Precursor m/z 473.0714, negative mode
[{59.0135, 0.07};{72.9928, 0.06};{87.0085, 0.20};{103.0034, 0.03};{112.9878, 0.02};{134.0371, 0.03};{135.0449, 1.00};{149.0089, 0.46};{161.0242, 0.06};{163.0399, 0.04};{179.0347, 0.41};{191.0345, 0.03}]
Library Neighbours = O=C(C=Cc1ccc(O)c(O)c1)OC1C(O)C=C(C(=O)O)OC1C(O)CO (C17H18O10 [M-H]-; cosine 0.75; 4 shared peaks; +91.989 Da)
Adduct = [M-H]-
Formula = C22H18O12
Precursor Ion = C22H17O12-
Class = Carboxylic acids and derivatives / Tetracarboxylic acids and derivatives
Np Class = Shikimates and Phenylpropanoids > Phenylpropanoids (C6-C3) > Cinnamic acids and derivatives
Groups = carboxylic acid, ester, phenol, benzene ring
Smiles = O=C(C=Cc1ccc(O)c(O)c1)OC(C(=O)O)C(OC(=O)C=Cc1ccc(O)c(O)c1)C(=O)O
Name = Chicoric acid
Main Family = Asteraceae
Instrument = Orbitrap ID-X
Collision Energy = NCE 60%
